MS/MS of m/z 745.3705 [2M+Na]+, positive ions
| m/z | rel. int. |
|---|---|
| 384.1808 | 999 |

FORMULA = C21H23N5O
INSTRUMENT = Bruker timsTOF Pro 2
COLLISION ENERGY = 40 eV
CCS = 264.9
